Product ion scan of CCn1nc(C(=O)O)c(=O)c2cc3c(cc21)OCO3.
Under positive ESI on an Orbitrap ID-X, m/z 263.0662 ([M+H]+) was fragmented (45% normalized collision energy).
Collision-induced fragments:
Abundant (over 30%): [189.029 [C9H5N2O3+], 207.040 [C9H7N2O4+], 217.061 [C11H9N2O3+]]
Less abundant (5 to 30%): [134.024, 161.034 [C8H5N2O2+], 235.071 [C11H11N2O4+], 263.066 [C12H11N2O5+]]
Low abundance (up to 5%): [131.060, 132.044, 133.028, 133.076, 189.065]
